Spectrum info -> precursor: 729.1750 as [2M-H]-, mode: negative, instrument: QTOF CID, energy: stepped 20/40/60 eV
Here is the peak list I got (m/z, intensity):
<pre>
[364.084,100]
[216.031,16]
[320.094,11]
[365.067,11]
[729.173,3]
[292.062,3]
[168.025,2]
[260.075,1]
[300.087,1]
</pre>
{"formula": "C15H18F3NO4S", "fragments": "320.094 C14H17F3NO2S-, 216.031 C6H9F3NO2S-", "rdbe": "6", "smiles": "O=C(O)CCc1ccc(S(=O)(=O)N2CCCC(C(F)(F)F)C2)cc1"}
